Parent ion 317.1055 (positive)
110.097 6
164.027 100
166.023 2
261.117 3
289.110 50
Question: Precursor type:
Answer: [M+H-NH3]+
Question: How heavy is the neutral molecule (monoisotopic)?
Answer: 333.1244
Question: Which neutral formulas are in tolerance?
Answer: C17H20ClN3O2 (+1.1 ppm), C15H19N5O2S (-3.5 ppm), C10H22F2N3O5P (-5.2 ppm), C10H16F5N5O2 (+7.1 ppm); 58 CHNOPSFCl formulas within 10 ppm
Question: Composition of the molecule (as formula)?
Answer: C17H20ClN3O2
Question: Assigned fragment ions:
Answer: 289.110 C16H18ClN2O+, 164.027 C9H7ClN+, 110.097 C7H12N+
Question: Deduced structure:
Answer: NC(=O)C1(NC(=O)Cn2ccc3ccc(Cl)cc32)CCCCC1
Question: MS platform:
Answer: Bruker timsTOF Pro 2
Question: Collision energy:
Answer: 20 eV
Question: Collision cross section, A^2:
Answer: 172.5
